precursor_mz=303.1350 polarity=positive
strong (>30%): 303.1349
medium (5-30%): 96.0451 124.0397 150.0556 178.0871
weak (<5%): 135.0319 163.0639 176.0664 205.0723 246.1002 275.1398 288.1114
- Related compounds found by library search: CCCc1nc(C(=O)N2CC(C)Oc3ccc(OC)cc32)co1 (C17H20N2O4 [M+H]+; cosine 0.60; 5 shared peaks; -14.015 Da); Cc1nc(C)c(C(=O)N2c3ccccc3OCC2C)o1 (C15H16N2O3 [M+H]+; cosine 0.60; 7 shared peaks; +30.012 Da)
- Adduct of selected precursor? [M+H]+
- Formulas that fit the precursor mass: C9H24ClN4O3P (+0.9 ppm), C16H18N2O4 (+3.5 ppm), C21H18O2 (-9.8 ppm); 40 CHNOPSFCl formulas within 10 ppm
- Top-ranked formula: C16H18N2O4
- Parent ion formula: C16H19N2O4+
- Peak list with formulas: 288.1114 C15H16N2O4+, 275.1398 C15H19N2O3+, 178.0871 C10H12NO2+, 163.0639 C9H9NO2+, 150.0556 C8H8NO2+, 124.0397 C6H6NO2+, 96.0451 C5H6NO+
- Top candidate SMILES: COc1ccc2c(c1)N(C(=O)c1oc(C)nc1C)CC(C)O2
- Assigned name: 4-(2,4-dimethyl-1,3-oxazole-5-carbonyl)-6-methoxy-2-methyl-3,4-dihydro-2H-1,4-benzoxazine
- MS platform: Bruker timsTOF Pro 2
- Energy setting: stepped 20/40/60 eV
- Collision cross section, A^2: 170.3
